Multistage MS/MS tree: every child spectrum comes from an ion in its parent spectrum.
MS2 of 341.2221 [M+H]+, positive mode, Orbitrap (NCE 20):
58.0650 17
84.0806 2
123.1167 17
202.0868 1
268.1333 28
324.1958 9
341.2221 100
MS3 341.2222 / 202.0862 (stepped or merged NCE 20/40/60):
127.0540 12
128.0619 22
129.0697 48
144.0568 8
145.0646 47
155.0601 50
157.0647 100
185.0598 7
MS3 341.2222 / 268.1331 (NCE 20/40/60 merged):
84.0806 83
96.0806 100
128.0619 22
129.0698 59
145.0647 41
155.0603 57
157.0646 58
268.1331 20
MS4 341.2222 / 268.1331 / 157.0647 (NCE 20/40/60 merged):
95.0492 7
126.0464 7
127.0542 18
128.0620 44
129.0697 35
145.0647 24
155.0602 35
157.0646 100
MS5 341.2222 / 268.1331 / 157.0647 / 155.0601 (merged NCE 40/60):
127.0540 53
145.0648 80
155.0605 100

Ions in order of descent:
C21H29N2O2+, minus C9H17N gives C12H12NO2+
C21H29N2O2+, minus C4H11N gives C17H18NO2+, minus C6H9NO gives C11H9O+
Neutral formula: C21H28N2O2. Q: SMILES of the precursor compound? CC1(C)CC(NC(=O)COc2ccc3ccccc3c2)CC(C)(C)N1.
